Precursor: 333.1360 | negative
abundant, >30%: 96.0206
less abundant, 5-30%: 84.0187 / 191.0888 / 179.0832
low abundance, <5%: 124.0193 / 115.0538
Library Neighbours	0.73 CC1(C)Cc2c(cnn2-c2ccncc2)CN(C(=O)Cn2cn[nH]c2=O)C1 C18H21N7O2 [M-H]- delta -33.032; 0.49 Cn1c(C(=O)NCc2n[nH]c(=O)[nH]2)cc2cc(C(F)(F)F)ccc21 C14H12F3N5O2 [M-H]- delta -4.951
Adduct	[M-H]-
Neutral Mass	334.1430
Candidate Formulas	C19H18N4O2 (+0.9 ppm), C9H24FN4O6P (+4.6 ppm), C18H23ClN2O2 (-4.6 ppm), C16H28ClO3P (-9.5 ppm); 56 CHNOPSFCl formulas within 10 ppm
Formula	C19H18N4O2
Fragments	96.0206 C3H2N3O-; 84.0187 C2H2N3O-
Smiles	O=C(Cn1cn[nH]c1=O)N1Cc2ccccc2C(c2ccccc2)C1
Instrument	Bruker timsTOF Pro 2
Collision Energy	60 eV
Ccs	179.9
